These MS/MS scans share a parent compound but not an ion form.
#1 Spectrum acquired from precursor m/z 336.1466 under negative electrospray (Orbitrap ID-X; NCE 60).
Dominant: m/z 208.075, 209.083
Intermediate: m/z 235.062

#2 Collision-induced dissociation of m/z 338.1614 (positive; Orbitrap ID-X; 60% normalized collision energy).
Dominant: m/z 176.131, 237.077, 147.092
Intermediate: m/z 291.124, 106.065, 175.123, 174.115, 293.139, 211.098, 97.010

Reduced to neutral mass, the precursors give 337.1539 from 336.1466 as [M-H]-; 337.1541 from 338.1614 as [M+H]+.
Question: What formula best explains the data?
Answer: C18H19N5O2
Question: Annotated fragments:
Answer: from the [M+H]+ precursor, 293.139 C17H17N4O+, 291.124 C17H15N4O+, 237.077 C13H9N4O+, 211.098 C12H11N4+
Question: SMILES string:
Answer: c12ccc(NC(=O)C3(N)CCOCC3)cc1[nH]c(-c1ccccn1)n2
